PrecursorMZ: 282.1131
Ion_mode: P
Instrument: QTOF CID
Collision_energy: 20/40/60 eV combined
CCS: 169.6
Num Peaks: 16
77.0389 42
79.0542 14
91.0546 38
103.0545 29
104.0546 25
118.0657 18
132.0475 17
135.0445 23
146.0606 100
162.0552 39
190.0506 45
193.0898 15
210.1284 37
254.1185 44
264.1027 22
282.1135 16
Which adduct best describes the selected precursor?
[M+H]+
Candidate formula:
C17H15NO3
Assign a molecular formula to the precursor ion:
C17H16NO3+
Peak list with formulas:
254.1185 C16H16NO2+, 190.0506 C10H8NO3+, 162.0552 C9H8NO2+, 146.0606 C9H8NO+, 77.0389 C6H5+
Anything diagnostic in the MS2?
91.0546 = benzyl/tropylium, 77.0389 = phenyl
Groups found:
carboxylic acid; amide; benzene ring
SMILES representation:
Cc1ccc(NC(=O)C2Cc3ccccc32)cc1C(=O)O
